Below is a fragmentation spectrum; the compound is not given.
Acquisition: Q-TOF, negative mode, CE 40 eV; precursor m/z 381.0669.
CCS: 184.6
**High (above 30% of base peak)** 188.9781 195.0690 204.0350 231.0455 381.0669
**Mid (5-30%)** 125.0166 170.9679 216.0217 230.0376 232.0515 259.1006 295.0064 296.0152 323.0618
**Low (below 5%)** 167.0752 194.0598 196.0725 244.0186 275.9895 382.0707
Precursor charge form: [M-H]-
What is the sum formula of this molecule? C17H19ClN2O4S
Structure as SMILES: CCNC(=O)COc1cccc(NS(=O)(=O)c2ccc(Cl)cc2C)c1
